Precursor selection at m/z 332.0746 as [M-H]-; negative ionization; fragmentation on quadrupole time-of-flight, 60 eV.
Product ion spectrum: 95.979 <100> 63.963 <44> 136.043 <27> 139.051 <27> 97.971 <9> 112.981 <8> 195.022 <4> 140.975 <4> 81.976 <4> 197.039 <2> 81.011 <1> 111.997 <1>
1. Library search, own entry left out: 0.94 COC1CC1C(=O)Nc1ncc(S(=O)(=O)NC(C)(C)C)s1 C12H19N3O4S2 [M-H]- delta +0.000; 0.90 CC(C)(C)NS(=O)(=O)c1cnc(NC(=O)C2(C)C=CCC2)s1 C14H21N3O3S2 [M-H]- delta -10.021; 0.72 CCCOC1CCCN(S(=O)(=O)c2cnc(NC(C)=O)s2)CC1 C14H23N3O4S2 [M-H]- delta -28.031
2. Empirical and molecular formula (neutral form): C12H19N3O4S2
3. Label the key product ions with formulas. 195.022 C8H7N2O2S-, 136.043 C4H10NO2S-, 95.979 C3N2S-, 81.976 C3NS-, 63.963 O2S-
4. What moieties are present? amide, sulfonamide, thiazole
5. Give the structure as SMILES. CC(C)(C)NS(=O)(=O)c1cnc(NC(=O)C2CCCO2)s1
